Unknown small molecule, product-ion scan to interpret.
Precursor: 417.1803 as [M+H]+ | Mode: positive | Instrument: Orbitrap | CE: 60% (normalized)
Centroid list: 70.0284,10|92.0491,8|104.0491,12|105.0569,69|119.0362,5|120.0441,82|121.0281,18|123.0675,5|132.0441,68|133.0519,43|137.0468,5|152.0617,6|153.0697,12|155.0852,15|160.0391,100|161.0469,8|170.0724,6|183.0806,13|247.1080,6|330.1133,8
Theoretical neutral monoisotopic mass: 416.1736. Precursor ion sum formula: C25H25N2O4+. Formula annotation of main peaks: 183.0806 C13H11O+; 160.0391 C9H6NO2+; 155.0852 C12H11+; 153.0697 C12H9+; 133.0519 C8H7NO+; 132.0441 C8H6NO+; 120.0441 C7H6NO+; 105.0569 C7H7N+. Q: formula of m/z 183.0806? C13H11O+. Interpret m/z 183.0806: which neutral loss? C12H14N2O3. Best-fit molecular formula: C25H24N2O4. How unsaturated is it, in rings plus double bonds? 15. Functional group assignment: amide, benzene ring, morpholine. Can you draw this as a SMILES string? O=C(COc1ccc(-c2ccccc2)cc1)Nc1ccc(C(=O)N2CCOCC2)cc1.
